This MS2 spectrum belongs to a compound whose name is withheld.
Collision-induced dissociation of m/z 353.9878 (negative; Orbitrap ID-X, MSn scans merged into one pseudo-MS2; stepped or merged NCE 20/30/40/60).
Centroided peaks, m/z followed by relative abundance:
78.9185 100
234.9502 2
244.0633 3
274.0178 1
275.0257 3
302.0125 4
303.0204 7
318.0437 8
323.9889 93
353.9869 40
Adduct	[M-H]-
Neutral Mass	354.9956
Precursor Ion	C16H9BrN3O2-
Diagnostic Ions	78.9185 = bromide
Formula	C16H10BrN3O2
Rdbe	13
Class	Hydroxyindoles
Groups	benzene ring, indole, aryl bromide
Smiles	O=Nc1c(-c2c(O)[nH]c3cc(Br)ccc23)[nH]c2ccccc12
